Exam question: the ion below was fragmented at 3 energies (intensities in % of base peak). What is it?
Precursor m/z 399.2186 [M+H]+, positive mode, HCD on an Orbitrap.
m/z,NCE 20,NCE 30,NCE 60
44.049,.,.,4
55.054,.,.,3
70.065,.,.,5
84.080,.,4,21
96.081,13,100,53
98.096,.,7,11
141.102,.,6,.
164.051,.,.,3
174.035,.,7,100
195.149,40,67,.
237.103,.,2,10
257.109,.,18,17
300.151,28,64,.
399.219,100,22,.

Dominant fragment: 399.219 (C22H28FN4O2+) at low energy, 174.035 (C10H5FNO+) at high energy.
Question: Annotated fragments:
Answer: 300.151 C17H19FN3O+; 257.109 C15H14FN2O+; 195.149 C11H19N2O+; 174.035 C10H5FNO+; 98.096 C6H12N+; 96.081 C6H10N+; 84.080 C5H10N+
Question: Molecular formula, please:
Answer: C22H27FN4O2
Question: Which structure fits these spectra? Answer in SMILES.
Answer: CN(C(=O)c1cc2cccnc2cc1F)C1CCN(CC(=O)N2CCCC2)CC1
